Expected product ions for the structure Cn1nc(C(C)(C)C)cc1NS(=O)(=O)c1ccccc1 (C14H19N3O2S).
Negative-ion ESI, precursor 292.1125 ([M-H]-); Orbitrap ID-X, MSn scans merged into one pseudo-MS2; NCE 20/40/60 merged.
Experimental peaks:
+++ 30-100%: 276.0808 [C13H14N3O2S-] 292.1124 [C14H18N3O2S-] | ++ 5-30%: 63.9622 [O2S-] 93.0345 137.0957 [C7H11N3-] 141.0014 [C6H5O2S-] 152.1191 [C8H14N3-] 155.0489 196.0880 212.1191 | + 0-5%: 135.0802 [C7H9N3-] 136.0880 [C7H10N3-] 197.0957
